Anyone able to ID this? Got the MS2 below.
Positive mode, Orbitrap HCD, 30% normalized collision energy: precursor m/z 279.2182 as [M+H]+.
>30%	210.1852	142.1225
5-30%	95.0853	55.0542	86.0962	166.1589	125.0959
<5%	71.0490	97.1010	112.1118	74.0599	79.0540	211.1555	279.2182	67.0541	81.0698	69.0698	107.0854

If [M+H]+ is correct, the neutral compound is 279.2182 - 1.0073 = 278.2109 Da.
5 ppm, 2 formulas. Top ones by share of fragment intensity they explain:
C15H26N4O +0.9 ppm, 100%
C12H27FN4O2 -3.2 ppm, 32%
For C15H26N4O, m/z 210.1852 corresponds to C13H24NO+; C12H27FN4O2 offers no such fragment.
Of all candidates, C15H26N4O explains the product ions best (+0.9 ppm, RDBE 5).
Fragment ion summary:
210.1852 C13H24NO+, loss of C2H3N3
142.1225 C8H16NO+, loss of C7H11N3
95.0853 C7H11+, loss of C8H16N4O
86.0962 C5H12N+, loss of C10H15N3O
55.0542 C4H7+, loss of C11H20N4O
Which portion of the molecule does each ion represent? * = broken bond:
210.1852 *C(C)(C)C(C)NC1CCOC2(CCC2)C1
142.1225 *NC1CCOC2(CCC2)C1
86.0962 *NC(C)C(*)(C)C
55.0542 *C1(*)CCC1
Compound: CC(NC1CCOC2(CCC2)C1)C(C)(C)n1cncn1; Formula: C15H26N4O
